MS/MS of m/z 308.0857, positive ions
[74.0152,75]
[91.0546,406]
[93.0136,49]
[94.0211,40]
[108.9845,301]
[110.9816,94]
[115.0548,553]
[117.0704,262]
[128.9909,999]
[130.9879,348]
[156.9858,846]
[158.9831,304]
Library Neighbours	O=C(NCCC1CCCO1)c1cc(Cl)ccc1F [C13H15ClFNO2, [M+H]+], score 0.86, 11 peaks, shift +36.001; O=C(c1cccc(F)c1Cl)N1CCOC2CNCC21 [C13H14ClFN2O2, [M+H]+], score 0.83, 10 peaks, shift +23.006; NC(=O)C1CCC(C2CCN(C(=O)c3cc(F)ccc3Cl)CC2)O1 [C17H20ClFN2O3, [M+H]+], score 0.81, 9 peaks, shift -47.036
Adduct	[M+H]+
Formula	C16H15ClFNO2
Fragments	156.9858 C7H3ClFO+, 128.9909 C6H3ClF+, 117.0704 C9H9+, 108.9845 C6H2Cl+, 94.0211 C6H3F+, 93.0136 C6H2F+, 91.0546 C7H7+, 74.0152 C6H2+
Diagnostic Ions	91.0546 = benzyl/tropylium
Rdbe	9
Smiles	O=C(NCC(O)Cc1ccccc1)c1c(F)cccc1Cl
Instrument	Bruker timsTOF Pro 2
Collision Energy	60 eV
Ccs	166.4
